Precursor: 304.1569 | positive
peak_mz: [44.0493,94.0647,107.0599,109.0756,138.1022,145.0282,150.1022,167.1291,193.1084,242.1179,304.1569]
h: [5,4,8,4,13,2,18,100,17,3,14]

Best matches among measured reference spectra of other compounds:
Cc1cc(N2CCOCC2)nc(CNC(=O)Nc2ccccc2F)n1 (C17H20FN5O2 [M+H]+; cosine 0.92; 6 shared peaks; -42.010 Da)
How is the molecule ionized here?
[M+H]+
Neutral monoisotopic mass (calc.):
303.1495
Formula:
C15H18FN5O
From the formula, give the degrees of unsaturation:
9
Functional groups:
urea, benzene ring, pyrimidine, aryl fluoride
In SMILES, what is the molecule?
Cc1cc(N(C)C)nc(CNC(=O)Nc2ccccc2F)n1
Which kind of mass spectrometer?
Orbitrap ID-X
Energy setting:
stepped or merged NCE 20/30/60
